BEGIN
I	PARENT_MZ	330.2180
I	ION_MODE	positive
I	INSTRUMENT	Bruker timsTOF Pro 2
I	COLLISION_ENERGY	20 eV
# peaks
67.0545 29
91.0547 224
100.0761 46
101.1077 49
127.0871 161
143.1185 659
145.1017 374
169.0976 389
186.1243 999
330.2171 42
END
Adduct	[M+H]+
Formula	C19H27N3O2
Smiles	C1CN(C(=O)NC(CCC=C)c2ccccc2)CCCN1C(C)=O
